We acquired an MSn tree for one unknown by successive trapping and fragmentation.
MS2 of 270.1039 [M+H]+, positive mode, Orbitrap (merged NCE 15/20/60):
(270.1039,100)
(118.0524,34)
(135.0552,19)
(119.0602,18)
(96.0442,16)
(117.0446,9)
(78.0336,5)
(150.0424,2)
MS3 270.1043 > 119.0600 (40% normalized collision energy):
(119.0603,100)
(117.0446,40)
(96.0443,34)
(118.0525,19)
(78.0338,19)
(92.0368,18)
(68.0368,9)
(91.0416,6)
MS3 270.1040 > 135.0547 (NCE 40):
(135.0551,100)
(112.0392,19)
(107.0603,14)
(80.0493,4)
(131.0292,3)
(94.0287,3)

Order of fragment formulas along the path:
C15H13FN3O+ -(C8H6FNO)-> C7H7N2+
Formula: C15H12FN3O
Smiles: Cc1cc(F)ccc1NC(=O)c1ccc2nccn2c1
